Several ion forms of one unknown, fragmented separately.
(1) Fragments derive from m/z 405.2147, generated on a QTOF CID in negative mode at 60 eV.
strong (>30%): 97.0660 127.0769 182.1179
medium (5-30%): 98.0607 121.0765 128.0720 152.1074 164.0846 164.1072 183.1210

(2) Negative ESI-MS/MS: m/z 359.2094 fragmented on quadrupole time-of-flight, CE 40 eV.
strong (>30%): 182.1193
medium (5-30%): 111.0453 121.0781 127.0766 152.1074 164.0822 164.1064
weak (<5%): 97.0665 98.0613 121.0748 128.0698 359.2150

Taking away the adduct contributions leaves 360.2165 from 405.2147 as [M+HCOO]-, 360.2167 from 359.2094 as [M-H]-.
Question: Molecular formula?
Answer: C19H28N4O3
Question: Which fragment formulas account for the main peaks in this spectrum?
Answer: from the [M+HCOO]- precursor, 182.1179 C10H16NO2-; 128.0720 C6H10NO2-; 127.0769 C7H11O2-; 98.0607 C5H8NO-; 97.0660 C6H9O-
Question: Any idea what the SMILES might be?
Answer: CC1C(NC(=O)C2CCOCC2)CCN1C(=O)c1cc(C2CC2)nn1C
